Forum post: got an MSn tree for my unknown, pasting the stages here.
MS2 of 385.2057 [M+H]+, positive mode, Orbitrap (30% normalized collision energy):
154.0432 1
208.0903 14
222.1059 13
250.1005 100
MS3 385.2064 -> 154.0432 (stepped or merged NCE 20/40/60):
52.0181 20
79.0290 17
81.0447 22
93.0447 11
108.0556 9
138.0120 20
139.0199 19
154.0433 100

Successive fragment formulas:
C21H29N4OS+ -(C15H21NO)-> C6H8N3S+
FORMULA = C21H28N4OS
SMILES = CCc1cccc(C)c1NC(=O)CSc1nccnc1N1CCCC(C)C1
